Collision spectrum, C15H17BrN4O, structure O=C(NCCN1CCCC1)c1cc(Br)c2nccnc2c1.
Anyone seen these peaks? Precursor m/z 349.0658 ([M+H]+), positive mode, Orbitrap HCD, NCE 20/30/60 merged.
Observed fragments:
Abundant (>30%): [234.9508; 277.9924; 349.0652]
Less abundant (5-30%): [72.0805; 206.9549; 224.9654]
Low abundance (<5%): [98.0961]
